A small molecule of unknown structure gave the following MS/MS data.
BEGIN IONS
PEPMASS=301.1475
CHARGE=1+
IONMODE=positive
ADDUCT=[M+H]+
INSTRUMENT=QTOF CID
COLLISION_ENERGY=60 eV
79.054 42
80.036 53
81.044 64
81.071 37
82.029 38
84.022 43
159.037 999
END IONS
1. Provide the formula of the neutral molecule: C13H18F2N4O2
2. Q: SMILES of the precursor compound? Cn1nc(C(=O)NCC2(C(N)=O)CCCC2)cc1C(F)F
